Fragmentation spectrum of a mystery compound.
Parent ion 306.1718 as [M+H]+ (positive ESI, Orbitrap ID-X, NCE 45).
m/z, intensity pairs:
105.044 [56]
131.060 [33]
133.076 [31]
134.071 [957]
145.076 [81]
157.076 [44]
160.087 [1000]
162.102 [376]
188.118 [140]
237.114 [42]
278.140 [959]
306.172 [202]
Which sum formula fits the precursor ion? C18H20N5+
Can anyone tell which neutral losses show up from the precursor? C2H4 (ethylene) to 278.140
Formula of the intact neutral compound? C18H19N5
Functional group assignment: aniline nitrogen; benzene ring; imidazole; pyrimidine
Output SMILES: c1ccc2c(c1)ncn2C1CN(c2cc(C3CCC3)ncn2)C1
